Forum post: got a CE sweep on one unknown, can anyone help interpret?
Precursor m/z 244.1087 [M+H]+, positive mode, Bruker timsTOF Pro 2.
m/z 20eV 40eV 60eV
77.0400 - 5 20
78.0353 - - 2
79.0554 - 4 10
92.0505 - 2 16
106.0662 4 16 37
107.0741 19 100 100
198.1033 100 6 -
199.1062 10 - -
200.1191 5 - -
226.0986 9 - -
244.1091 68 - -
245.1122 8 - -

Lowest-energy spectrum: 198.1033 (C12H12N3+) on top. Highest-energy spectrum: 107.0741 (C7H9N+) on top.
- Which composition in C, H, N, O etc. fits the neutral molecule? C13H13N3O2
- Please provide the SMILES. c1cc(C)nc(CNc2cccc(C(=O)O)n2)c1
